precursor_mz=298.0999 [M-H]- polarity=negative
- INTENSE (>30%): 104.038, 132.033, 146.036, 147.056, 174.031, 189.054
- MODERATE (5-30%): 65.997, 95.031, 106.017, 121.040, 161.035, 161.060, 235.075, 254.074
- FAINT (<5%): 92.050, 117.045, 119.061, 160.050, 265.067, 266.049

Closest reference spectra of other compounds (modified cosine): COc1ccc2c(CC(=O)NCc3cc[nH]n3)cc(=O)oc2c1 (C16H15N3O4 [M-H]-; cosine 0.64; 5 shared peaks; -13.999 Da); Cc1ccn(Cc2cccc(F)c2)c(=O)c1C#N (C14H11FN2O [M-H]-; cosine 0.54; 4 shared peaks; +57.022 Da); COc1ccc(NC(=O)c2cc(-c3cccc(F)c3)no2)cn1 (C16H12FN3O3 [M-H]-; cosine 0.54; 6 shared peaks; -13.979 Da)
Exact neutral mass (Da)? 299.1070
Formulas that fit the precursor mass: C16H14FN3O2 (+0.6 ppm), C11H15ClFN7 (+3.4 ppm), C9H19FN3O5P (+8.5 ppm); 33 CHNOPSFCl formulas within 10 ppm
What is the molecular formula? C16H14FN3O2
Which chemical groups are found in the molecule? amide, benzene ring, furan, pyrazole, aryl fluoride
Structure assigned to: N-[(3-fluorophenyl)methyl]-3-(furan-3-yl)-1-methyl-1H-pyrazole-4-carboxamide
Structure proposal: Cn1cc(C(=O)NCc2cccc(F)c2)c(-c2ccoc2)n1
Instrument: Bruker timsTOF Pro 2
CE: 40 eV
Collision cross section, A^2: 173.1
